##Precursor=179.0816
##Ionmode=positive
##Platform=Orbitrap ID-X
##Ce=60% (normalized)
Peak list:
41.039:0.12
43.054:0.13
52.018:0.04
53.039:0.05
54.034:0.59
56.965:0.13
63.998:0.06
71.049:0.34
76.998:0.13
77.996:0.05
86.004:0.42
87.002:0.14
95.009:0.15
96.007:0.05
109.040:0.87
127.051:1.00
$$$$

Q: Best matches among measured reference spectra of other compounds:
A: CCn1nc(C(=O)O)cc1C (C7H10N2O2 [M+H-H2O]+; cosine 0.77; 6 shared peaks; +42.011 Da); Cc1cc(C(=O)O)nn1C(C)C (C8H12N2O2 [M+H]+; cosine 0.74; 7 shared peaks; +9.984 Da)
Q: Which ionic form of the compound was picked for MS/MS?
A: [M+H-H2O]+
Q: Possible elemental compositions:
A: C9H12N2O3 (+0.5 ppm), C7H14F2N2S (+1.6 ppm)
Q: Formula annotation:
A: C9H12N2O3
Q: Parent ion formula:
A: C9H11N2O2+
Q: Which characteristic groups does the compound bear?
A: carboxylic acid; pyrazole
Q: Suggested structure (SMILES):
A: C1(c2cc(C(=O)O)nn2C)CCCO1
